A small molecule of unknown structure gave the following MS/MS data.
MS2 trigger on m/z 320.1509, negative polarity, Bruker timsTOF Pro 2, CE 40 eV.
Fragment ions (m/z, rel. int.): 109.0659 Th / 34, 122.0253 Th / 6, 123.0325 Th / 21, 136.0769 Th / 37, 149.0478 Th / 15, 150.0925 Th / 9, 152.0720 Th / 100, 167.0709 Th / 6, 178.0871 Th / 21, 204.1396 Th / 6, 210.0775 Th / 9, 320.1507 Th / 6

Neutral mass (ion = [M-H]-): 320.1509 + 1.0073 = 321.1582 Da.
Formula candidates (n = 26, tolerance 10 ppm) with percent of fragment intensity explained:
C17H23NO5 +1.7 ppm, 100%
C15H25F2NO2S +2.4 ppm, 100%
C10H21ClFN9 -3.3 ppm, 97%
C10H20FN7O4 +6.5 ppm, 100%
C15H22F3NO3 +9.3 ppm, 100%
Parsimony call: C17H23NO5 (+1.7 ppm, RDBE 7) beats C10H20FN7O4, which covers the fragments equally but needs more heteroatom kinds.
Proposed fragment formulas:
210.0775 C10H12NO4-, loss of C7H10O
178.0871 C10H12NO2-, loss of C7H10O3
152.0720 C8H10NO2-, loss of C9H12O3
150.0925 C9H12NO-, loss of C8H10O4
149.0478 C8H7NO2-, loss of C9H15O3
136.0769 C8H10NO-, loss of C9H12O4
123.0325 C6H5NO2-, loss of C11H17O3
122.0253 C6H4NO2-, loss of C11H18O3
109.0659 C7H9O-, loss of C10H13NO4
Which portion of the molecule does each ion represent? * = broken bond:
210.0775 *C(=O)NC1CCOC2(C1)CC(C(=O)O)C2
152.0720 *NC(=O)c1ccoc1CCC
136.0769 *NC1CCOC2(CC(*)C2)C1
123.0325 *Cc1occc1C(=O)N*
Note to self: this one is O=C(NC1CCOC2(C1)CC(C(=O)O)C2)c1ccoc1CCC, C17H23NO5.
